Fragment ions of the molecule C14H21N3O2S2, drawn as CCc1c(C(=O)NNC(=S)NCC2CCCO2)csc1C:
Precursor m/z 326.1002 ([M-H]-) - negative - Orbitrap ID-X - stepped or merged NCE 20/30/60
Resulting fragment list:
57.0089 8 CHN2O-
57.9753 3 CNS-
71.9783 5 CN2S-
125.0424 3 C7H9S-
125.0716 8
154.0200 3 C6H6N2OS-
157.0439 6 C6H9N2OS-
165.0492 2 C8H9N2S-
183.0595 100 C8H11N2OS-
225.0160 3 C9H9N2OS2-
292.1128 6
326.0997 41 C14H20N3O2S2-
